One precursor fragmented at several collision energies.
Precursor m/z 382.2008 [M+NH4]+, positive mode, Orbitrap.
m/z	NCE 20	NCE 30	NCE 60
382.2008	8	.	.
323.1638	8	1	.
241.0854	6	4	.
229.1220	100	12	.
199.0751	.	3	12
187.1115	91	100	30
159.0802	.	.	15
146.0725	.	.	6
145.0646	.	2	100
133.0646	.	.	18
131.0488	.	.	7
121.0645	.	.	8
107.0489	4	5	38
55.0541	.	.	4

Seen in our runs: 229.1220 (C15H17O2+) tops the low-energy scan, 145.0646 (C10H9O+) tops the high-energy scan.
Determine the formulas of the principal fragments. 229.1220 C15H17O2+, 199.0751 C13H11O2+, 187.1115 C13H15O+, 159.0802 C11H11O+, 145.0646 C10H9O+, 133.0646 C9H9O+, 107.0489 C7H7O+. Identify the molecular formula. C23H24O4. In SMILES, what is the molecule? CC(=O)Oc1ccc(C(=C2CCCCC2)c2ccc(OC(C)=O)cc2)cc1. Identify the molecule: cyclofenil.
